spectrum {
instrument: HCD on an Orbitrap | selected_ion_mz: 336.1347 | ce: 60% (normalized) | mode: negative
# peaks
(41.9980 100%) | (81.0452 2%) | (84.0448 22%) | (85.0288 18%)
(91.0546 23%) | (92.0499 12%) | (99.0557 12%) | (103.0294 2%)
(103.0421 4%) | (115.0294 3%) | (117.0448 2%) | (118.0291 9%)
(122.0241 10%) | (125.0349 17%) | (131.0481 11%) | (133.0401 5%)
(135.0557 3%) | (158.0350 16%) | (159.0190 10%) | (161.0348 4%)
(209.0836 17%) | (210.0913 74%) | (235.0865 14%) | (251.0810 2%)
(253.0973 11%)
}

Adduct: [M-H]-
Formula: C19H19N3O3
Smiles: Cc1ccccc1C(=O)Nc1ccc(C(=O)NNC(=O)C2CC2)cc1
Name: N-(4-{[2-(cyclopropylcarbonyl)hydrazino]carbonyl}phenyl)-2-methylbenzamide
